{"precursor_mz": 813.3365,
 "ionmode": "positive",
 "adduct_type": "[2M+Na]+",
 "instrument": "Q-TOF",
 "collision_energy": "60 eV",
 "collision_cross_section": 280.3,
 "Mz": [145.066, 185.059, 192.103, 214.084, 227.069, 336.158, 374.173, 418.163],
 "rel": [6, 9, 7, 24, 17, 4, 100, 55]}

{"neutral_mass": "395.1733", "formula": "C23H25NO5", "groups": "carboxylic acid; amide; methoxy; benzene ring", "smiles": "COc1cc2c(cc1OC)C(CC(=O)O)N(C(=O)c1ccc3c(c1)CCC3)CC2"}
